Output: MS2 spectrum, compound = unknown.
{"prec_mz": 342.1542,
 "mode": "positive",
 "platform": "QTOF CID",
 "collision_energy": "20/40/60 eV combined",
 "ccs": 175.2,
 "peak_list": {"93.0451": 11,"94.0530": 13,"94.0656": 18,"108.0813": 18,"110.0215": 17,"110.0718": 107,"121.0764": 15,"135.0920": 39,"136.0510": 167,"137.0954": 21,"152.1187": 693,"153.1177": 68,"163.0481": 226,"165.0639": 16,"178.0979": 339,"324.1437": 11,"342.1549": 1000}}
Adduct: [M+H]+
Neutral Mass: 341.1463
Precursor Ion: C15H19F3N5O+
Formula: C15H18F3N5O
Rdbe: 8
Groups: amide; pyrazole; trifluoromethyl
Smiles: Cn1nc2c(c1NC(=O)Cc1ccn(CC(F)(F)F)n1)CCCC2
